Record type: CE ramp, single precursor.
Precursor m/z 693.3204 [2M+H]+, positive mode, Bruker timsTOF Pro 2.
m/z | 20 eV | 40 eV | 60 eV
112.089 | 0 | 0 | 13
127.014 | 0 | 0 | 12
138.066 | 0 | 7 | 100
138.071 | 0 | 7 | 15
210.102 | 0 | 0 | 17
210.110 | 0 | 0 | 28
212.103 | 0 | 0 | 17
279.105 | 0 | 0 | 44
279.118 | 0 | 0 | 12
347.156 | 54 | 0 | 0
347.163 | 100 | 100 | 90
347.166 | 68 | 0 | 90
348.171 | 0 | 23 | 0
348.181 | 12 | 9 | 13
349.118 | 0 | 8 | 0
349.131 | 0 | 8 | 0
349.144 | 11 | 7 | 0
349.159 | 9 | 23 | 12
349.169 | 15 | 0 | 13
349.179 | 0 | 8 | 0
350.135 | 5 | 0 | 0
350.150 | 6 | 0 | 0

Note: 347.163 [C18H24ClN4O+] is the top peak at low CE, replaced by 138.066 [C6H8N3O+] once the energy is high.
Fragmentation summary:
347.163 C18H24ClN4O+, 138.066 C6H8N3O+
Empirical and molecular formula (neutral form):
C18H23ClN4O
What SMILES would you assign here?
c1cccc(Cl)c1CN(C(=O)c1c(C)nn(C)c1N)C1CCCC1
Name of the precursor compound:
5-amino-N-[(2-chlorophenyl)methyl]-N-cyclopentyl-1,3-dimethyl-1H-pyrazole-4-carboxamide
